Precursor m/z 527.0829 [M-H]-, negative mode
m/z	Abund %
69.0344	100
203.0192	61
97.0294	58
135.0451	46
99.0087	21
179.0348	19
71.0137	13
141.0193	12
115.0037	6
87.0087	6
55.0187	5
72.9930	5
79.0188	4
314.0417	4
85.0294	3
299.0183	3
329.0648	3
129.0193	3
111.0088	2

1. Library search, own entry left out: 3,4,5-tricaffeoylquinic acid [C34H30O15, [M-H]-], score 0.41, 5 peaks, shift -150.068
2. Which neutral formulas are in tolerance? C25H20O13 (-0.4 ppm), C19H19ClF2N8O4S (-0.9 ppm), C23H25FO9S2 (-4.2 ppm), C19H21F5N4O4S2 (-4.3 ppm), C16H20Cl2F6N6O3 (+4.5 ppm); 348 CHNOPSFCl formulas within 5 ppm
3. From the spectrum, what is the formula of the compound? C25H20O13
4. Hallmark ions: 179.0348 = caffeate
5. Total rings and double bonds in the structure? 16
6. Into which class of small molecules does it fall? Tetracarboxylic acids and derivatives
7. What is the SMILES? O=C(C=Cc1ccc(O)c(O)c1)OC1C=C(C(=O)O)OC(C(=O)O)C1OC(=O)C=Cc1ccc(O)c(O)c1
8. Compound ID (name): (2S,3R,4R)-3,4-bis[[(E)-3-(3,4-dihydroxyphenyl)prop-2-enoyl]oxy]-3,4-dihydro-2H-pyran-2,6-dicarboxylic acid
9. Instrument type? Orbitrap ID-X
10. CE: NCE 60
